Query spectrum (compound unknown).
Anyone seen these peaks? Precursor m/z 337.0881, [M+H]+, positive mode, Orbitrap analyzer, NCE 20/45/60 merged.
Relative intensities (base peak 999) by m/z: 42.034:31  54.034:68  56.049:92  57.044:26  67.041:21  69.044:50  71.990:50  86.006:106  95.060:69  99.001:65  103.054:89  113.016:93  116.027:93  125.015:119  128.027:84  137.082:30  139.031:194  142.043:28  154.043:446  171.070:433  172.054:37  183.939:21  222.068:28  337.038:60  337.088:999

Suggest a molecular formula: C15H17ClN4OS. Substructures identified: amide, benzene ring, aryl chloride. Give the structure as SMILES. Cc1nnc(N2CC(NC(=O)CCc3cccc(Cl)c3)C2)s1.
